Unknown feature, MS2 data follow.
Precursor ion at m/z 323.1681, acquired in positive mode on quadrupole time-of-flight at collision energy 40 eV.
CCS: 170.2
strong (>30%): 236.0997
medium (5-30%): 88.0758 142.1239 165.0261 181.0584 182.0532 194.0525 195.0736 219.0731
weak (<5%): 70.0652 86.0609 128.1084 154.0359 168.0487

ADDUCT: [M+H]+
FORMULA: C16H20F2N4O
SMILES: CC(C)(CNc1cnc2cc(F)c(F)cc2n1)N1CCOCC1
